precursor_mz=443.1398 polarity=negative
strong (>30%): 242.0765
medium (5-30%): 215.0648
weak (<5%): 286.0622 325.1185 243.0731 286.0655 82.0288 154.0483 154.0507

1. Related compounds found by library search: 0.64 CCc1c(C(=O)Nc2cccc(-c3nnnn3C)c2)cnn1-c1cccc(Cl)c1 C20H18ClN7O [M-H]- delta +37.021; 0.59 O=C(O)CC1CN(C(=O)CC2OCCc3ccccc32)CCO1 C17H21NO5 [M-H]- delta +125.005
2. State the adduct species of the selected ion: [M+HCOO]-
3. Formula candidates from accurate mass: C19H30Cl2F2S (+0.7 ppm), C20H22N4O3S (+0.8 ppm), C11H26Cl2F2N6O3 (+1.1 ppm), C16H22N4O8 (-5.4 ppm), C17H23ClF4N2O2 (+8.0 ppm); 146 CHNOPSFCl formulas within 10 ppm
4. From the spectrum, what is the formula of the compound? C20H22N4O3S
5. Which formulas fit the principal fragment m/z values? 286.0655 C14H12N3O2S-, 242.0765 C13H12N3S-
6. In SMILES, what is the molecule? C=CCNC(=O)C(C)OC(=O)c1cc(-c2cccs2)nc2c1cnn2C(C)C
7. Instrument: Bruker timsTOF Pro 2
8. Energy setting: 40 eV
9. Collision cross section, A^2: 209.5
